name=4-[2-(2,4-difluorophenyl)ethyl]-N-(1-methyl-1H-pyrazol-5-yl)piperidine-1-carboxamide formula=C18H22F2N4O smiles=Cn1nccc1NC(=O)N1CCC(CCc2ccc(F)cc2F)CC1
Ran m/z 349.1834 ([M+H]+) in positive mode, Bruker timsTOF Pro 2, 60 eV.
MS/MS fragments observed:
weak, <5% | 81.0448 [C4H5N2+]	153.0514 [C9H7F2+]	83.0245 [C3H3N2O+]	69.0449 [C3H5N2+]
medium, 5-30% | 96.0561 [C4H6N3+]
strong, >30% | 124.0512 [C5H6N3O+]	127.0360 [C7H5F2+]
CCS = 192.8
